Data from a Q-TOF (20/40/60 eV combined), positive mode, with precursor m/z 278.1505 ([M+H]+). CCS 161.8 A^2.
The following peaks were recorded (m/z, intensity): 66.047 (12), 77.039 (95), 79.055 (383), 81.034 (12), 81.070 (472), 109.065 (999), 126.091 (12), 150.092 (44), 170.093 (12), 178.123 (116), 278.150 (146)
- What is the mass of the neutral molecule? 277.1426
- Parent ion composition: C14H20N3O3+
- Molecular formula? C14H19N3O3
- Enter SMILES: CC(C(=O)NC1COCC1Oc1cn[nH]c1)=C1CCC1
